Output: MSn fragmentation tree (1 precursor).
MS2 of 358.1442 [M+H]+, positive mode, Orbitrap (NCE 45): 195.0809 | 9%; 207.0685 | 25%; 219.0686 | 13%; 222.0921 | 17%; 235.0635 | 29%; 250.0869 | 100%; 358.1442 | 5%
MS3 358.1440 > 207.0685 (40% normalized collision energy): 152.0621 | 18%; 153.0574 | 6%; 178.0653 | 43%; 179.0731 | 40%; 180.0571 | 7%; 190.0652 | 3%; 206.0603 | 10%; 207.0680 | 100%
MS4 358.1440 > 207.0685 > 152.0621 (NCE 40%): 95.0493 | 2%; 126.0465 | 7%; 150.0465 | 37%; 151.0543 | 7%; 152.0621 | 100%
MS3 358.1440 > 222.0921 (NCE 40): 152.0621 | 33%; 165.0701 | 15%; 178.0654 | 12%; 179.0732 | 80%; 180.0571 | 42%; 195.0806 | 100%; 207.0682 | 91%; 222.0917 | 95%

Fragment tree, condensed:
C23H20NO3+ -(C9H11O2)-> C14H9NO+ -(C2HNO)-> C12H8+
C23H20NO3+ -(C8H8O2)-> C15H12NO+
1. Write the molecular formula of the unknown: C23H19NO3
2. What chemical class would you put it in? Benzene and substituted derivatives / Diphenylmethanes
3. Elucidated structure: COc1ccc(C(=C2C(=O)Nc3ccccc32)c2ccc(OC)cc2)cc1
